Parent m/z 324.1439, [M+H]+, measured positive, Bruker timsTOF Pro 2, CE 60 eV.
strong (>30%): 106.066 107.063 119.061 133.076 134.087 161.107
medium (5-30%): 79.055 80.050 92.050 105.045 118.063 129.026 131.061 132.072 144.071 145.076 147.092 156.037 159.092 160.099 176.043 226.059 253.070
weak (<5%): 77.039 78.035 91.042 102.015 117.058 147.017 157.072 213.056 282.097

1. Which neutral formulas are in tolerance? C10H22N5O5P (+2.4 ppm), C15H16F3N5 (+2.6 ppm), C17H22FNO2S (+3.4 ppm), C9H18FN7O5 (+4.0 ppm); 34 CHNOPSFCl formulas within 10 ppm
2. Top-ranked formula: C15H16F3N5
3. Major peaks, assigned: 253.070 C11H8F3N4+; 176.043 C6H5F3N3+; 161.107 C10H13N2+; 159.092 C10H11N2+; 145.076 C9H9N2+; 133.076 C8H9N2+; 119.061 C7H7N2+; 92.050 C6H6N+
4. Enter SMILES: FC(F)(F)c1ccnc(NCc2ccc(N3CCCC3)nc2)n1
